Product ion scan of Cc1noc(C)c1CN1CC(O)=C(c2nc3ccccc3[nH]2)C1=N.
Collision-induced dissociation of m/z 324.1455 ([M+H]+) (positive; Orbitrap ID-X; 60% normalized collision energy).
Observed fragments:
Product m/z: 43.018 68.049 110.060 145.076 156.056 158.071 170.071 187.098 198.066 215.093
abundance: 5 100 20 7 3 18 12 5 11 36
